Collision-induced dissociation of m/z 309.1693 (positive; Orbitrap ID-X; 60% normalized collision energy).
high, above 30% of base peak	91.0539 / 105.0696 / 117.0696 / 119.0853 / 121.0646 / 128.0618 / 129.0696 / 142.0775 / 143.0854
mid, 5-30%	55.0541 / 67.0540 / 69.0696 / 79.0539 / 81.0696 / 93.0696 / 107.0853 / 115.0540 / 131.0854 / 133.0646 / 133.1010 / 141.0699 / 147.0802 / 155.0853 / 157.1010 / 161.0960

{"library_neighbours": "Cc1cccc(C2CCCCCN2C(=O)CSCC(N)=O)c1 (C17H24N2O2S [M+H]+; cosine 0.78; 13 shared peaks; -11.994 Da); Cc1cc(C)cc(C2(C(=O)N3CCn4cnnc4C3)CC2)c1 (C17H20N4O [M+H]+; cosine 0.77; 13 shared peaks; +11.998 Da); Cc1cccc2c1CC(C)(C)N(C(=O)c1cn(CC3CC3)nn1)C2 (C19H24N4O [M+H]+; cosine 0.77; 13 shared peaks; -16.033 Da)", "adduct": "[M+H]+", "candidate_formulas": "C11H17FN10 (-0.5 ppm), C17H24O5 (-1.1 ppm), C18H25FOS (+3.3 ppm), C10H24N6O3S (-3.4 ppm); 13 CHNOPSFCl formulas within 5 ppm", "formula": "C17H24O5", "fragments": "143.0854 C11H11+; 142.0775 C11H10+; 129.0696 C10H9+; 128.0618 C10H8+; 121.0646 C8H9O+; 117.0696 C9H9+; 105.0696 C8H9+; 91.0539 C7H7+", "diagnostic_ions": "69.0696 = prenyl cation", "class": "Prenol lipids / Terpene lactones", "np_class": "Terpenoids / Sesquiterpenoids", "groups": "ester, lactone, alcohol", "smiles": "C=C1C(=O)OC2CC(C)=C(C(C)CCCOC(C)=O)C(O)C12", "name": "Inulicin"}
